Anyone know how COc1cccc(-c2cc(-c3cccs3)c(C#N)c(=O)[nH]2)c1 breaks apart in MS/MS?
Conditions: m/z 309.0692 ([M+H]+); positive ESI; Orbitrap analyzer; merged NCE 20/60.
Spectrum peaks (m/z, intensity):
133.052 <2>; 237.049 <2>; 240.036 <6>; 248.041 <21>; 266.052 <25>; 276.036 <5>; 291.060 <2>; 293.039 <3>; 294.046 <4>; 309.069 <100>
